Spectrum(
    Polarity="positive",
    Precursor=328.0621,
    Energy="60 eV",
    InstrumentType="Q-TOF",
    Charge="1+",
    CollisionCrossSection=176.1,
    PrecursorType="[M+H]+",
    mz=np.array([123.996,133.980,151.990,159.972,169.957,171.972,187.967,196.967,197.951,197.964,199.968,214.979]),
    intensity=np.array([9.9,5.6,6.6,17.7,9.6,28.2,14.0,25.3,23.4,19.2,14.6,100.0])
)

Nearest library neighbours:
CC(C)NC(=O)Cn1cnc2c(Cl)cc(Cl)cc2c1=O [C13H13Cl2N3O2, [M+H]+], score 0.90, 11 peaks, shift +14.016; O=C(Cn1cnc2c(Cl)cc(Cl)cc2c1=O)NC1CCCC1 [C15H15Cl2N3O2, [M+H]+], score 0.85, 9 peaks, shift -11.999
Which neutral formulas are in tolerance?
C9H18Cl2F3N3S (-0.7 ppm), C9H12ClF2N5O4 (+0.7 ppm), C14H15Cl2N3O2 (+2.1 ppm), C17H11ClFN3O (-8.1 ppm), C14H14FNO5S (-8.7 ppm); 87 CHNOPSFCl formulas within 10 ppm
Best-fit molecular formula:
C14H15Cl2N3O2
Assigned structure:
c1c(Cl)cc2c(=O)n(CC(=O)NC(C)CC)cnc2c1Cl
